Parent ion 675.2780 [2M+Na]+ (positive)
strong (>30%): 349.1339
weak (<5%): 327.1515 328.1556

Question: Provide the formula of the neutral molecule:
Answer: C16H20F2N2O3
Question: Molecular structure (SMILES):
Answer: O=C(C(C)Oc1ccc(F)c(F)c1)N1CCC(CC(N)=O)CC1
Question: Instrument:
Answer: Bruker timsTOF Pro 2
Question: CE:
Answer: 40 eV
Question: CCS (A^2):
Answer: 239.1
